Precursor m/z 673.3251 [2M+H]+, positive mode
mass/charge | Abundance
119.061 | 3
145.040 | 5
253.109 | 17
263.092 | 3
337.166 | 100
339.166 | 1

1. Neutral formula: C19H20N4O2
2. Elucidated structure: CC(C)(C)C(=O)Nc1ccc(NC(=O)c2ccc3[nH]cnc3c2)cc1
3. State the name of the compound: N-[4-(2,2-dimethylpropanamido)phenyl]-1H-1,3-benzodiazole-5-carboxamide
4. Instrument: Bruker timsTOF Pro 2
5. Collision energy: stepped 20/40/60 eV
6. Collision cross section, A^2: 258.5
